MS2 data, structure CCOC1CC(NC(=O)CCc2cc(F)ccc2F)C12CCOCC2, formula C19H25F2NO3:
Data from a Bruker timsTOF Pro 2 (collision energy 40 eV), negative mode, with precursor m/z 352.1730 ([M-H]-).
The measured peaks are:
ProductMz: 108.0807; 111.0246; 113.0203; 139.0364; 146.0409; 148.0568; 162.0375; 164.0510; 167.0329; 175.0442; 194.0395; 213.0602; 228.0855; 228.1175; 256.1116; 286.1232
intensity: 152; 282; 249; 366; 1000; 725; 481; 729; 173; 460; 140; 139; 419; 207; 143; 374
ion: C7H10N-; -; C6H3F2-; C8H5F2-; C9H5FN-; C9H7FN-; -; -; C9H5F2O-; C10H6FNO-; -; -; -; C15H15FN-; -; C17H17FNO2-
CCS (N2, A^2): 185.5
